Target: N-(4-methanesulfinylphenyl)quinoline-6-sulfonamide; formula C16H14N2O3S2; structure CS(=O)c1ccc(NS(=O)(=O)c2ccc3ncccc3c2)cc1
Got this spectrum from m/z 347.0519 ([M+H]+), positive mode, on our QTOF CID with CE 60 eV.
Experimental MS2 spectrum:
high (above 30% of base peak) at m/z 129.0578 [C9H7N+].
mid (5-30%) at m/z 102.0465 108.0453 128.0498 [C9H6N+] 138.0375 [C7H8NS+] 140.0169 [C6H6NOS+].
low (below 5%) at m/z 92.0498 [C6H6N+] 111.0268 [C6H7S+].
